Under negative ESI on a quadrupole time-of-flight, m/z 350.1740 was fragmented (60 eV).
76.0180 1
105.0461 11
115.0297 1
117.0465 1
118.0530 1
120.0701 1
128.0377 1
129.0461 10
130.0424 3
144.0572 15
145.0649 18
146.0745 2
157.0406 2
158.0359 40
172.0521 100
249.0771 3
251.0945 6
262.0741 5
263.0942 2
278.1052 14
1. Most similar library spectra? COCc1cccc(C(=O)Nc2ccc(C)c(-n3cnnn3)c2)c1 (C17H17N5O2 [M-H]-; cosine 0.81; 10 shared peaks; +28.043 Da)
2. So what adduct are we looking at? [M-H]-
3. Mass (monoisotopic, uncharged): 351.1808
4. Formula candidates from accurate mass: C18H21N7O (+1.5 ppm), C20H27F2NS (-5.6 ppm), C15H31ClN3O2P (-8.4 ppm), C16H31Cl2N3O (-8.9 ppm); 41 CHNOPSFCl formulas within 10 ppm
5. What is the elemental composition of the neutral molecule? C18H21N7O
6. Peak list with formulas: 262.0741 C14H8N5O-, 144.0572 C8H6N3-, 129.0461 C8H5N2-, 105.0461 C6H5N2-
7. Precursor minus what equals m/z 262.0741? C4H12N2
8. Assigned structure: CCN(CC)c1ccc(C(=O)Nc2ccc(C)c(-n3cnnn3)c2)cn1
